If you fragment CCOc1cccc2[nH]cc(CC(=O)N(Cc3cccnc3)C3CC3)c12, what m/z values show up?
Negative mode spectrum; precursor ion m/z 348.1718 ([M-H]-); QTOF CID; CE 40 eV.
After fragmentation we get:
78.035	4
131.037	37
132.046	100
144.045	33
157.050	4
158.061	9
171.033	54
199.090	4
200.070	2
222.069	2
227.083	63
319.138	2
Ion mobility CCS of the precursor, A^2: 181.4
